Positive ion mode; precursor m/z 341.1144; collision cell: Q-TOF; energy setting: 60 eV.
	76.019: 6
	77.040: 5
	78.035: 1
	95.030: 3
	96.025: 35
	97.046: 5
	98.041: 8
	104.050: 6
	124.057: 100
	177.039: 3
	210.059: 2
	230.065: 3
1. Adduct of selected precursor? [M+H]+
2. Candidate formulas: C14H12F4N6 (+3.4 ppm), C17H17N4O2P (-5.3 ppm), C13H14F2N6O3 (-7.1 ppm), C7H20Cl2F2N8O (-10.0 ppm); 85 CHNOPSFCl formulas within 10 ppm
3. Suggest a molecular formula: C14H12F4N6
4. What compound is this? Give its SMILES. Cc1cc(NCCc2ccc(F)cn2)n2nc(C(F)(F)F)nc2n1
